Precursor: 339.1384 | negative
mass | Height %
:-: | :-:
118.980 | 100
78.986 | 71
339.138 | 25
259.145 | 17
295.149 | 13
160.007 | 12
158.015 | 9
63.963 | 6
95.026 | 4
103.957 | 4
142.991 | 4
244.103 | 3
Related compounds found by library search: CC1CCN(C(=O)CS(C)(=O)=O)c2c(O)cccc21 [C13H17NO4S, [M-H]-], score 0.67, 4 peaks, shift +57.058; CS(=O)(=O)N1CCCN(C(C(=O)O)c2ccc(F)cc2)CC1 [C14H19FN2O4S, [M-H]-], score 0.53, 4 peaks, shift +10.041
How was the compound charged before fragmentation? [M-H]-
Calculate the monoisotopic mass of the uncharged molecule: 340.1457
Predicted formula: C16H24N2O4S
What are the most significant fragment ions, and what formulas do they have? 295.149 C15H23N2O2S-; 259.145 C15H19N2O2-; 78.986 CH3O2S-
Write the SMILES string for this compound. CC1(C)C2CCC1(C)C(NC(=O)c1coc(CS(C)(=O)=O)n1)C2
MS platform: Bruker timsTOF Pro 2
Which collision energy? 40 eV
Collision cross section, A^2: 186.8
